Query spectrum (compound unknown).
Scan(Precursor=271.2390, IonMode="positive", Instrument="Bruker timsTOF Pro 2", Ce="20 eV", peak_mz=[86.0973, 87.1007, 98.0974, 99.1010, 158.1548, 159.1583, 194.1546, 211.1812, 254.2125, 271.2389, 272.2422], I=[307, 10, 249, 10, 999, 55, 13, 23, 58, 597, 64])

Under [M+H]+, neutral M equals 271.2390 - 1.0073 = 270.2317 Da.
Restricting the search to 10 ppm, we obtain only C15H30N2O2 (deviation +3.7 ppm, RDBE 2).
Fragment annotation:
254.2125 C15H28NO2+, loss of ammonia (H3N)
158.1548 C9H20NO+, loss of C6H11NO
98.0974 C6H12N+, loss of C9H19NO2
86.0973 C5H12N+, loss of C10H19NO2; leucine/isoleucine immonium
Final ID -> CCCOC1CCCN(C(=O)C(N)CC(C)C)CC1 | C15H30N2O2
The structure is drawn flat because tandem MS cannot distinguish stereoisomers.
